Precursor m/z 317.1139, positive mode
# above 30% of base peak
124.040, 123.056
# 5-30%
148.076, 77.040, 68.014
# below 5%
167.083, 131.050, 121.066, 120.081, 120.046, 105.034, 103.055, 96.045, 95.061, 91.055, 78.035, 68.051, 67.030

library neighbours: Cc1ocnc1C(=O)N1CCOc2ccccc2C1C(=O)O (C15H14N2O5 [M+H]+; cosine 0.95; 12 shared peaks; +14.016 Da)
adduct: [M+H]+
candidate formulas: C8H18ClFN6O4 (+1.3 ppm), C16H16N2O5 (+2.2 ppm), C13H23ClF2O2S (-2.9 ppm), C9H14ClFN10 (-2.9 ppm); 59 CHNOPSFCl formulas within 10 ppm
formula: C16H16N2O5
fragments: 148.076 C9H10NO+; 124.040 C6H6NO2+; 123.056 C6H7N2O+; 77.040 C6H5+; 68.014 C3H2NO+
diagnostic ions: 91.055 = benzyl/tropylium; 77.040 = phenyl
groups: carboxylic acid; amide; benzene ring
smiles: CCc1ocnc1C(=O)N1CCOc2ccccc2C1C(=O)O
name: 4-(5-ethyl-1,3-oxazole-4-carbonyl)-2,3,4,5-tetrahydro-1,4-benzoxazepine-5-carboxylic acid
instrument: Bruker timsTOF Pro 2
collision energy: 60 eV
ccs: 167.7
